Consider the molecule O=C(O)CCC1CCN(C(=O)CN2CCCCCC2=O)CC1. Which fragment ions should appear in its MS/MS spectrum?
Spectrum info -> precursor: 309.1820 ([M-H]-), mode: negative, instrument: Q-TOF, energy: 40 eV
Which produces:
97.066 (4), 124.075 (3), 138.093 (3), 151.089 (2), 154.124 (2), 156.103 (100), 169.098 (13), 169.134 (30), 265.189 (4), 309.182 (18)
Ion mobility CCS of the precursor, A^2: 182.4
